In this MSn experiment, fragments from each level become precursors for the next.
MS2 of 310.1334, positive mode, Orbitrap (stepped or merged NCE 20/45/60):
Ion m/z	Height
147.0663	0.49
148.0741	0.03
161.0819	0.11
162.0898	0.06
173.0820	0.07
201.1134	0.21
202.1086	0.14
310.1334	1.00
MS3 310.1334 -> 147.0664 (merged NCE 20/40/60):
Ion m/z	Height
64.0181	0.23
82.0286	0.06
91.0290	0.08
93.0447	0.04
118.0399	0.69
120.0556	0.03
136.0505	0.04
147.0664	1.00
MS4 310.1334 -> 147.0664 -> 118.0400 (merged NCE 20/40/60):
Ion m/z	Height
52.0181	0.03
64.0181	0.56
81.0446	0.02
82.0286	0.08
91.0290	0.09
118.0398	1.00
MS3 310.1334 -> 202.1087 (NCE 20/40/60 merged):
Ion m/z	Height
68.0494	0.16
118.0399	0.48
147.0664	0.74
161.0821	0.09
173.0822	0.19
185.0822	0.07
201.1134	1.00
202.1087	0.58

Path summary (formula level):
C13H20N5O2S+ -(C6H13NO2S)-> C7H7N4+ -(CH3N)-> C6H4N3+
C13H20N5O2S+ -(C3H8O2S)-> C10H12N5+
Question: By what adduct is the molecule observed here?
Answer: [M+H]+
Question: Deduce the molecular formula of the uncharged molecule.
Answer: C13H19N5O2S
Question: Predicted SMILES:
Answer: CN(C1CCN(c2ncnc3[nH]ccc23)CC1)S(C)(=O)=O
